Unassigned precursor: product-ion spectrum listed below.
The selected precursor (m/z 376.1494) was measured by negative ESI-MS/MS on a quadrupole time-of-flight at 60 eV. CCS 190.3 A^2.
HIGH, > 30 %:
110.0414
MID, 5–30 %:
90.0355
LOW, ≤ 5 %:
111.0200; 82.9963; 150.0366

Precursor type [M-H]-; M(neutral) = 376.1494 + 1.0073 = 377.1567 Da.
Accurate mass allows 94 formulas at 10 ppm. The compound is C19H24FN3O2S (-1.7 ppm, 9 rings plus double bonds).
Top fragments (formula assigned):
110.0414 C6H5FN-, loss of C13H18N2O2S
82.9963 C4H3S-, loss of C15H20FN3O2
Parts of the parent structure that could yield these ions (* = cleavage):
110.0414 *Nc1ccc(F)cc1
82.9963 *c1cccs1
Best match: CC(C)(C)N(CC(=O)NCc1cccs1)CC(=O)Nc1ccc(F)cc1 [C19H24FN3O2S]
